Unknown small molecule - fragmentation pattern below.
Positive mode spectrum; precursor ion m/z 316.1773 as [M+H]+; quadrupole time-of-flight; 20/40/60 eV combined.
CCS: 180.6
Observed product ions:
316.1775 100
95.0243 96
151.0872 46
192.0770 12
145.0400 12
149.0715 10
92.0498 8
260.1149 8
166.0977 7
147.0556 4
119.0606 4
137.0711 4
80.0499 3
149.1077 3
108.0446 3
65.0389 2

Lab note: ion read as [M+H]+, so M = 316.1773 - 1.0073 = 315.1700 Da.
Within 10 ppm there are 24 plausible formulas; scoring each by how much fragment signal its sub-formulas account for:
C16H21N5O2 +1.6 ppm, 100%
C13H22FN5O3 -2.0 ppm, 84%
C14H26N3O3P -3.7 ppm, 84%
C13H25N5O2S -9.1 ppm, 84%
Fragment-based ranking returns C16H21N5O2; error = +1.6 ppm, RDBE = 9.
Diagnostic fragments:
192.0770 C9H10N3O2+, loss of C7H12N2
151.0872 C8H11N2O+, loss of C8H11N3O
149.0715 C8H9N2O+, loss of C8H13N3O
145.0400 C8H5N2O+, loss of C8H17N3O
95.0243 C4H3N2O+, loss of C12H19N3O
Hence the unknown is CC(C)Cn1cc(C(=O)N2CCc3c(ncn(C)c3=O)C2)cn1, corresponding to C16H21N5O2.
